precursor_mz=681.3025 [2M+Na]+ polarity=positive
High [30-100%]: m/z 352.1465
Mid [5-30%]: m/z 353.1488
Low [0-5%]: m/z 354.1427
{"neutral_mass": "329.1562", "formula": "C18H23N3OS", "fragments": "352.1465 C18H23N3NaOS+", "instrument": "Bruker timsTOF Pro 2", "collision_energy": "40 eV", "ccs": "253.5"}
